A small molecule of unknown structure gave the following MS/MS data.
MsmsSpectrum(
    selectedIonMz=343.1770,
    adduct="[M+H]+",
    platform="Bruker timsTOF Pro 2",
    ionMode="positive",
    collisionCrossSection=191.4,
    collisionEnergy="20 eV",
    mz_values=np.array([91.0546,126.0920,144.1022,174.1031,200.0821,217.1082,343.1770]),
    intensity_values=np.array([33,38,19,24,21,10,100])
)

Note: [M+H]+ assumed; M = 343.1770 - 1.0073 = 342.1697 Da.
Formula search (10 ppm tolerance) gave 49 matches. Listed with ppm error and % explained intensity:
C18H22N4O3 +1.6 ppm, 100%
C16H27N2O4P -3.3 ppm, 100%
C17H27ClN2O3 -3.8 ppm, 100%
Tie-break: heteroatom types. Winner C18H22N4O3 (+1.6 ppm, RDBE 10); runner-up C16H27N2O4P needs more element kinds.
Explained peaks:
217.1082 C11H13N4O+, loss of C7H10O2
200.0821 C11H10N3O+, loss of C7H13NO2
174.1031 C10H12N3+, loss of C8H11NO3
144.1022 C7H14NO2+, loss of C11H9N3O
126.0920 C7H12NO+, loss of C11H11N3O2
91.0546 C7H7+, loss of C11H16N4O3; benzyl/tropylium
The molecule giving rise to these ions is O=C(Nc1cnn(Cc2ccccc2)c1)NC1CCC(C(=O)O)CC1 (C18H22N4O3).
